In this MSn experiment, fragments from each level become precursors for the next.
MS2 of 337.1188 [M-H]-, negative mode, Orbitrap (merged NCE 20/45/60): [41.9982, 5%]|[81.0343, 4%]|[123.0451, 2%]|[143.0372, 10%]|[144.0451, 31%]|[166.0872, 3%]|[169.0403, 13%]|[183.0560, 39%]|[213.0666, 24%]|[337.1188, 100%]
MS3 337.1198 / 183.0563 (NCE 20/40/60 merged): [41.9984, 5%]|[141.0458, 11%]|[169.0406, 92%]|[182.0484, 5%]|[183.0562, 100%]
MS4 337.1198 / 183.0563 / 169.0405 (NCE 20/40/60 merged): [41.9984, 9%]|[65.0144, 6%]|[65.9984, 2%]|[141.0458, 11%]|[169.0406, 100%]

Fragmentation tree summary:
C19H17N2O4-, minus C8H10O3 gives C11H7N2O-, minus CH2 gives C10H5N2O-
Molecular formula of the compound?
C19H18N2O4
Connectivity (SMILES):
Cc1ccc(C2COCCN2C(=O)c2c[nH]c(=O)c3ccccc23)o1
